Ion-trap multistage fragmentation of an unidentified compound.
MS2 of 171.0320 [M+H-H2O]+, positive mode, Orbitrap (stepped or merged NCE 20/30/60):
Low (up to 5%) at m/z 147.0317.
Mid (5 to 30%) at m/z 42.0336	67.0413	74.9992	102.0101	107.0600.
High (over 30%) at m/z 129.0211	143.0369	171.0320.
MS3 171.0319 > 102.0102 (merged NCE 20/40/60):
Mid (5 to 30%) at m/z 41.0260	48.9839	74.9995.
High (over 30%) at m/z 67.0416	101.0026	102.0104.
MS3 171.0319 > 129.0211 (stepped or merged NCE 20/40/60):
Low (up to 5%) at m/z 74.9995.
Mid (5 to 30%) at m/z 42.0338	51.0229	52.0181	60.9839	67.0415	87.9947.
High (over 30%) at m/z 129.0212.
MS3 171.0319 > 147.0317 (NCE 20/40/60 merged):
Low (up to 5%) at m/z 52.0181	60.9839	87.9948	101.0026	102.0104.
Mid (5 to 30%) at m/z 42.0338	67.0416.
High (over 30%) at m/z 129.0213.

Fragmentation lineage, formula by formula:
C7H8ClN2O+ -(C2H2O)-> C5H6ClN2+
C7H8ClN2O+ -(C2)-> C5H8ClN2O+
{"formula": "C7H9ClN2O2", "smiles": "Cn1cc(Cl)c(CCC(=O)O)n1", "name": "3-(4-chloro-1-methyl-1H-pyrazol-3-yl)propanoic acid"}
